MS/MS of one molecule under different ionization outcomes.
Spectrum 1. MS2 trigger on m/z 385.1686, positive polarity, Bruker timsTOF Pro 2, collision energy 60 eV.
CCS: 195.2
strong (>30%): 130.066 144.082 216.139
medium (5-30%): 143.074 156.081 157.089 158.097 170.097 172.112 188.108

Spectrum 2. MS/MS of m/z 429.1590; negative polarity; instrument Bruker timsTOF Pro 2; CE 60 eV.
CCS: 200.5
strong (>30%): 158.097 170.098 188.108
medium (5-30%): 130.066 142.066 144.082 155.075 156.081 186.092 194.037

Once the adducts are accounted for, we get 384.1613 from 385.1686 as [M+H]+; 384.1608 from 429.1590 as [M+HCOO]-.
Top-ranked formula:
C22H25ClN2O2
What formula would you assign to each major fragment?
from the [M+HCOO]- precursor, 194.037 C10H9ClNO-; 188.108 C12H14NO-; 170.098 C12H12N-; 158.097 C11H12N-; 130.066 C9H8N-
Write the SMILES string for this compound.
CC(C(=O)NCc1ccc(Cl)cc1)N1CC2(CCOCC2)c2ccccc21
What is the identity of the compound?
N-[(4-chlorophenyl)methyl]-2-{1,2-dihydrospiro[indole-3,4'-oxan]-1-yl}propanamide
